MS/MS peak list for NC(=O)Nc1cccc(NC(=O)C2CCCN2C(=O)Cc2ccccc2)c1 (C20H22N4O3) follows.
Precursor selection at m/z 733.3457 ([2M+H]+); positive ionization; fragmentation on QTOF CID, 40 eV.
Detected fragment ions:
* 70.0659: 11 C4H8N+
* 188.1075: 100 C12H14NO+
* 216.1026: 93 C13H14NO2+
CCS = 260.2
